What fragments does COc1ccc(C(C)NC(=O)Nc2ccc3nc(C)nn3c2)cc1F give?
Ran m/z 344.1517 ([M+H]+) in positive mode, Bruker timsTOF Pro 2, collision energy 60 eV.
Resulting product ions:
S (above 30% of base peak)	175.0622
M (5-30%)	81.0457 91.0296 106.0406 107.0245 108.0564 119.0246 134.0355 149.0827
W (below 5%)	79.0300 132.0561 148.0513 160.0388
CCS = 186.2
